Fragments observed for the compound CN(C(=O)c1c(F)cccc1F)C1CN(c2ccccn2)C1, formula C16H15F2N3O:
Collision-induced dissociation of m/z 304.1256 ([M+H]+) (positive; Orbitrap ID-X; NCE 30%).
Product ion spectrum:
**> 30 %** 133.0757 [C8H9N2+],304.1254 [C16H16F2N3O+]
**5–30 %** 107.0601 [C6H7N2+],141.0144 [C7H3F2O+],154.0460 [C8H6F2N+],210.0723 [C11H10F2NO+],213.0820,234.1025 [C15H12N3+],254.1085 [C15H13FN3+],286.1150 [C16H14F2N3+]
**≤ 5 %** 147.0913 [C9H11N2+],168.0617 [C9H8F2N+],284.1195 [C16H15FN3O+]
